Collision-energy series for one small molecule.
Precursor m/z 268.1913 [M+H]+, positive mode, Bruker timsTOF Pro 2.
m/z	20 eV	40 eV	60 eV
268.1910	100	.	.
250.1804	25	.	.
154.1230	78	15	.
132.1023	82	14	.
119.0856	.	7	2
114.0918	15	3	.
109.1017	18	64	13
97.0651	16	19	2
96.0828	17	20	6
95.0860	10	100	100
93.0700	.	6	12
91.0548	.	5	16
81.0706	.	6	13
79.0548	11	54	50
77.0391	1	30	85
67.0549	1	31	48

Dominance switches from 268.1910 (C15H26NO3+) to 95.0860 (C7H11+) across the collision energy range.
Q: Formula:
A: C15H25NO3
Q: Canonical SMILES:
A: O=C(CC1CC2CCC1C2)NC1CC(CO)(CO)C1
